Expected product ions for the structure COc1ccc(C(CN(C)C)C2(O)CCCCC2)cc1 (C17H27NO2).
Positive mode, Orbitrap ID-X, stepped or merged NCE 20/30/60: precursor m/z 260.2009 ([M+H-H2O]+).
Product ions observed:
	58.0648|100 C3H8N+
	121.0643|24 C8H9O+
	91.0538|15 C7H7+
	215.1425|14 C15H19O+
	147.0800|14 C10H11O+
	260.2004|9 C17H26NO+
	173.0957|4 C12H13O+
	79.0539|4 C6H7+
	159.0798|3 C11H11O+
	158.0723|2 C11H10O+
	81.0694|2 C6H9+
